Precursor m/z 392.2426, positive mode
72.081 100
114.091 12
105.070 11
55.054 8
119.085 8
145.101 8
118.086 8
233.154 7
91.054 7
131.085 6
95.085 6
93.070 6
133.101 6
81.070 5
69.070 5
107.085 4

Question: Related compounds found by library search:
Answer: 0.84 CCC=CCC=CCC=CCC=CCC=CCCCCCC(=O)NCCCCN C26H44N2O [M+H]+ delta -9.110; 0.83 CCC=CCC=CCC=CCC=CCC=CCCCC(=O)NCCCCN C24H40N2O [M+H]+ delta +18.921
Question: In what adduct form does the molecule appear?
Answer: [M+H]+
Question: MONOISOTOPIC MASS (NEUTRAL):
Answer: 391.2359
Question: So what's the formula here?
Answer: C22H33NO5
Question: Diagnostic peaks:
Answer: 72.081 = valine immonium
Question: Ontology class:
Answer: Naphthofurans
Question: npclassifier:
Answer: Terpenoids / Sesquiterpenoids / Drimane sesquiterpenoids
Question: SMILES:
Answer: CC(=O)NC(C(=O)OC1CCC(C)(C)C2CC=C3C(=O)OCC3C12C)C(C)C
Question: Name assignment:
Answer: Berkedrimane A
Question: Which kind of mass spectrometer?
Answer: Orbitrap ID-X
Question: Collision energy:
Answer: 60% (normalized)
